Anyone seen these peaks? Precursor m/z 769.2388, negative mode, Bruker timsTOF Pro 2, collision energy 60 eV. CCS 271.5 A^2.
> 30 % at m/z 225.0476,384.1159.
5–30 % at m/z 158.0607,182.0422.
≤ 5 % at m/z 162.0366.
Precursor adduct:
[2M-H]-
What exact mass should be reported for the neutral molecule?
385.1238
Which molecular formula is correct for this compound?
C20H17F2N3O3
Annotated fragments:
225.0476 C10H7F2N2O2-, 182.0422 C9H6F2NO-, 158.0607 C10H8NO-
From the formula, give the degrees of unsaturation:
13
Molecular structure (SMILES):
O=C1Cc2cc(C(C)NC(=O)c3cc4c(OC(F)F)cccc4[nH]3)ccc2N1
